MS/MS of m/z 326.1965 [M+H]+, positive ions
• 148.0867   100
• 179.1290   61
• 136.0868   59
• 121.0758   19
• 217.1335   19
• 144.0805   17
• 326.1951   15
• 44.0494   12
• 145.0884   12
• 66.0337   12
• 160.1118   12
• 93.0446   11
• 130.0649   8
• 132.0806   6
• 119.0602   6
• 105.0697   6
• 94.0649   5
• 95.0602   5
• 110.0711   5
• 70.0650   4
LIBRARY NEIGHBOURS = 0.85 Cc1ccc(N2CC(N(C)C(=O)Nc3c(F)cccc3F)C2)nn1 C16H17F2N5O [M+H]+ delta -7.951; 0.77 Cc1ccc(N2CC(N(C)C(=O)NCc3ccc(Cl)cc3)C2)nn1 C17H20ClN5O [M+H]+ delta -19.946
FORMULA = C18H23N5O
SMILES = Cc1cc(C)cc(NC(=O)N(C)C2CN(c3ccc(C)nn3)C2)c1
NAME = 1-(3,5-dimethylphenyl)-3-methyl-3-[1-(6-methylpyridazin-3-yl)azetidin-3-yl]urea
INSTRUMENT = Orbitrap ID-X, MSn scans merged into one pseudo-MS2
COLLISION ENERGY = merged NCE 20/30/40/60
